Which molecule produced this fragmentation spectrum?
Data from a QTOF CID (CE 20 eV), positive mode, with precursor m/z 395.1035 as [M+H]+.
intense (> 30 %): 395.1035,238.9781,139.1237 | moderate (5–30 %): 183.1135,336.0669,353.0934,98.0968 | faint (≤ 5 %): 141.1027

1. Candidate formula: C18H20Cl2N4O2
2. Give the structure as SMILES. CC(=O)NCC1CCCN(C(=O)c2cnn(-c3ccc(Cl)cc3Cl)c2)C1
